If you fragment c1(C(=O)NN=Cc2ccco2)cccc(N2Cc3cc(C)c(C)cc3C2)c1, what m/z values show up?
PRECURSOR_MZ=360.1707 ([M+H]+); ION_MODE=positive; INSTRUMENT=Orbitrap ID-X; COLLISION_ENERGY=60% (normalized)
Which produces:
Abundant: m/z 94.0283 [C5H4NO+], 207.1039 [C15H13N+], 222.1274 [C16H16N+], 247.1225 [C17H15N2+]
Less abundant: m/z 119.0851 [C9H11+], 180.0930, 206.0962 [C15H12N+], 221.1195 [C16H15N+], 250.1217 [C17H16NO+], 265.1331 [C17H17N2O+]
Low abundance: m/z 81.0331, 129.0443 [C8H5N2+], 137.0342 [C6H5N2O2+], 165.0697, 192.0803, 220.1121 [C16H14N+], 232.1106 [C17H14N+], 233.1067 [C16H13N2+], 240.1378
